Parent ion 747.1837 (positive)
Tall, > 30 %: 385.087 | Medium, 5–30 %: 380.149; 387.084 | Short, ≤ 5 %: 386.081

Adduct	[2M+Na]+
Formula	C14H22N2O5S2
Groups	alcohol, sulfonamide, benzene ring
Smiles	CN(C)S(=O)(=O)c1ccc(S(=O)(=O)N(C)CC2(CO)CC2)cc1
Name	N1-{[1-(hydroxymethyl)cyclopropyl]methyl}-N1,N4,N4-trimethylbenzene-1,4-disulfonamide
Instrument	Bruker timsTOF Pro 2
Collision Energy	40 eV
Ccs	266.2
